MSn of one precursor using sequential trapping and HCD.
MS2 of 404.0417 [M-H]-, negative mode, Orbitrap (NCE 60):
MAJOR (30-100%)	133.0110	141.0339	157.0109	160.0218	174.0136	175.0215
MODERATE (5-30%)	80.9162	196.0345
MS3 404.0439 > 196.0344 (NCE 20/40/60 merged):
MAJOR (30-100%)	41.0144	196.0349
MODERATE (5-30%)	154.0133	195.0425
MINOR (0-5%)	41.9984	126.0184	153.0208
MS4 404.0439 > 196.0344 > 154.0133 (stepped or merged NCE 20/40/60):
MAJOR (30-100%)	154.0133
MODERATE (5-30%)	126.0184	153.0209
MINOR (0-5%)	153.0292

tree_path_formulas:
C19H15FNO4S2- -(C6H7FNO4S)-> C13H8S-
Based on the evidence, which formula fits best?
C19H16FNO4S2
Structure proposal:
CCOC(=O)c1scc(-c2ccccc2)c1S(=O)(=O)Nc1ccccc1F
